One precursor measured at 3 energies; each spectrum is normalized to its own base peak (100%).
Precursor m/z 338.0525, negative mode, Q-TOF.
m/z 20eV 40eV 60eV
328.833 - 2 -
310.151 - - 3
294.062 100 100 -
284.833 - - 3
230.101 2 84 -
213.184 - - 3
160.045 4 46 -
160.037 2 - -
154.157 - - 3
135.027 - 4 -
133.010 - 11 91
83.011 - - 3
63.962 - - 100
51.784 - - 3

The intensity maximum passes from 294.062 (C14H16NO2S2-) at low energy to 63.962 (O2S-) at high energy.
adduct: [M-H]-
formula: C15H17NO4S2
smiles: O=C(O)CC1CCCCN1S(=O)(=O)c1csc2ccccc12
